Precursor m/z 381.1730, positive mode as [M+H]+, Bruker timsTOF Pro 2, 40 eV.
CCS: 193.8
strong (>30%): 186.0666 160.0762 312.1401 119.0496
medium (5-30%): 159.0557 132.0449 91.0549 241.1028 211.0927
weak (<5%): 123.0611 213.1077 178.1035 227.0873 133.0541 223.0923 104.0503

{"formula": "C21H21FN4O2", "smiles": "Cc1cc(C2CN(C(=O)c3ccccc3Cn3cncn3)CCO2)ccc1F"}
